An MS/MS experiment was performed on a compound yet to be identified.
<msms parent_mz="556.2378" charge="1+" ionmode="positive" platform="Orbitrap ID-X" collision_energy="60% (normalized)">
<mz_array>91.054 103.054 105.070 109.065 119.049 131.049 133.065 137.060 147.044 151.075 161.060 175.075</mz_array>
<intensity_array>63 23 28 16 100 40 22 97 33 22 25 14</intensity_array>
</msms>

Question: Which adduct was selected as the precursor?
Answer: [M+NH4]+
Question: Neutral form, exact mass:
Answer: 538.2050
Question: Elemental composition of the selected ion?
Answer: C26H38NO12+
Question: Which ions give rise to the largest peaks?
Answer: 137.060 C8H9O2+, 119.049 C8H7O+, 91.054 C7H7+
Question: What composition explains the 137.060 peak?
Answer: C8H9O2+
Question: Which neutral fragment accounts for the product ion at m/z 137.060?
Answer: C18H29NO10
Question: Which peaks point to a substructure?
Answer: 91.054 = benzyl/tropylium
Question: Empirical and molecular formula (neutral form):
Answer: C26H34O12
Question: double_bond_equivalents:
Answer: 10
Question: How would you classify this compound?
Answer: Organic oxygen compounds > Organooxygen compounds > Carbohydrates and carbohydrate conjugates
Question: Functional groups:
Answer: phenol; alcohol; methoxy; glycoside; benzene ring
Question: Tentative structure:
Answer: COc1ccc(C(OC2OC(CO)C(O)C(O)C2O)C(CO)Oc2ccc(C=CCO)cc2OC)cc1O
